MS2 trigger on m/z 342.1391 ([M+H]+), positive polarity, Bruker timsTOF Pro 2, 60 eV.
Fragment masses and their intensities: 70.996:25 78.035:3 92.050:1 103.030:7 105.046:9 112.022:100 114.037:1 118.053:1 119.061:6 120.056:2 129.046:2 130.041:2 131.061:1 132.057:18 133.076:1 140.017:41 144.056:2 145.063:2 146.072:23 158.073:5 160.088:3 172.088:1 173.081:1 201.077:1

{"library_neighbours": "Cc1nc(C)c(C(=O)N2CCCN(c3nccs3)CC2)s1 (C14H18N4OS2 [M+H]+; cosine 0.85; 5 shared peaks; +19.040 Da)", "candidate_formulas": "C17H19N5OS (+2.3 ppm), C16H23NO5S (+6.2 ppm), C14H25F2NO2S2 (+6.9 ppm), C14H23N5OS2 (-7.6 ppm); 55 CHNOPSFCl formulas within 10 ppm", "formula": "C17H19N5OS", "fragments": "158.073 C9H8N3+, 146.072 C8H8N3+, 140.017 C6H6NOS+, 132.057 C7H6N3+, 119.061 C7H7N2+, 112.022 C5H6NS+, 105.046 C6H5N2+, 103.030 C6H3N2+", "groups": "amide; nitrile; pyridine; thiazole", "smiles": "Cc1nc(C)c(C(=O)N2CCCN(c3ncccc3C#N)CC2)s1", "name": "2-[4-(2,4-dimethyl-1,3-thiazole-5-carbonyl)-1,4-diazepan-1-yl]pyridine-3-carbonitrile"}
